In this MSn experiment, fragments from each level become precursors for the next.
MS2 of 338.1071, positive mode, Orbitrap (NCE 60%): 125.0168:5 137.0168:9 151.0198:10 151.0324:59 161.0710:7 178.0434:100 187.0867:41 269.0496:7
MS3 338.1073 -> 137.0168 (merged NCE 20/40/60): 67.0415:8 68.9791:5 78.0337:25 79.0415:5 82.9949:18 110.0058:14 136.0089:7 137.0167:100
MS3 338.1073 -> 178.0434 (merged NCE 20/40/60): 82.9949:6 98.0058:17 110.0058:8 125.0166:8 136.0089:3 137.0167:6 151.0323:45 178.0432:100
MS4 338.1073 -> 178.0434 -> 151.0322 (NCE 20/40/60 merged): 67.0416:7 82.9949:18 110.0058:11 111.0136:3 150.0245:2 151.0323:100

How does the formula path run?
C17H16N5OS+ -(C11H11N3O)-> C6H5N2S+
C17H16N5OS+ -(C9H8N2O)-> C8H8N3S+ -(CHN)-> C7H7N2S+
ADDUCT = [M+H]+
FORMULA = C17H15N5OS
SMILES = c1ccc2oc(N3CCN(c4nc5cnccc5s4)CC3)nc2c1
